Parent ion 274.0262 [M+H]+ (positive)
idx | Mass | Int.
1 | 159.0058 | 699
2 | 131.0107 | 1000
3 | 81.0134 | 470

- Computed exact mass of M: 273.0184
- Elemental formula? C10H6F3N3OS
- Precursor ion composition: C10H7F3N3OS+
- Structural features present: amide; benzene ring; aryl fluoride
- Inferred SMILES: Cc1nsc(NC(=O)c2c(F)cc(F)cc2F)n1
- Instrument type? Bruker timsTOF Pro 2
- CE: 60 eV
- CCS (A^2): 149.5
